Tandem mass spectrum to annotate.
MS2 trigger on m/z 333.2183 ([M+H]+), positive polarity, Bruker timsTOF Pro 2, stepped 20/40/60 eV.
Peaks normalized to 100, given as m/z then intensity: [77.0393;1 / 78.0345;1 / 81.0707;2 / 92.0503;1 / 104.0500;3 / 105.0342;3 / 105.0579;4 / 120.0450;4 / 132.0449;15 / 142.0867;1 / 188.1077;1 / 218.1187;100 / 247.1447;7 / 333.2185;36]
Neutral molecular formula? C19H28N2O3. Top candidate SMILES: CC1CN(C(=O)c2ccc(NCCC3CCCO3)cc2)CC(C)O1.
